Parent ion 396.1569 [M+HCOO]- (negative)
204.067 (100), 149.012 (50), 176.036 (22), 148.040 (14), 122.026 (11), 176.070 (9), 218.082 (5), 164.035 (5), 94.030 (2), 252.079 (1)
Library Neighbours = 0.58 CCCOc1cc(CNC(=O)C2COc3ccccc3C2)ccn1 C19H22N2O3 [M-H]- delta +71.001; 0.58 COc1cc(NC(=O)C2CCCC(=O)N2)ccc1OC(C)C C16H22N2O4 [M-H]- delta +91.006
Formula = C20H21N3O3
Fragments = 218.082 C12H12NO3-; 204.067 C11H10NO3-; 176.036 C9H6NO3-; 164.035 C8H6NO3-; 148.040 C8H6NO2-
Smiles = COc1ccc(NC(=O)C2CCC2)cc1OCc1cn2ccccc2n1
Name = N-[3-({imidazo[1,2-a]pyridin-2-yl}methoxy)-4-methoxyphenyl]cyclobutanecarboxamide
Instrument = Bruker timsTOF Pro 2
Collision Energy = 60 eV
Ccs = 197.8
